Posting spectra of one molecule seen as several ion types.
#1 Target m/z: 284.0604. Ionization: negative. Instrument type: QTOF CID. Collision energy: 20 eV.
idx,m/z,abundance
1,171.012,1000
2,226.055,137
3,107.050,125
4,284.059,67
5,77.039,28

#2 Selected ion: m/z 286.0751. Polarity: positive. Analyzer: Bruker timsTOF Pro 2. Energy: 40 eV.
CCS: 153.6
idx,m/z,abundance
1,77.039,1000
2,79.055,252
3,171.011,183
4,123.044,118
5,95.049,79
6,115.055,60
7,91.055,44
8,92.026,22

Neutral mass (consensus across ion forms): 285.0677 from 284.0604 as [M-H]-, 285.0678 from 286.0751 as [M+H]+
MolecularFormula: C12H15NO5S
Assign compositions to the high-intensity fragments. from the [M+H]+ precursor, 171.011 C7H7O3S+; 95.049 C6H7O+; 91.055 C7H7+; 79.055 C6H7+; 77.039 C6H5+
In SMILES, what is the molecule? C=CCN(CC(=O)O)S(=O)(=O)c1ccccc1OC
Chemical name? 2-[N-(prop-2-en-1-yl)-2-methoxybenzenesulfonamido]acetic acid
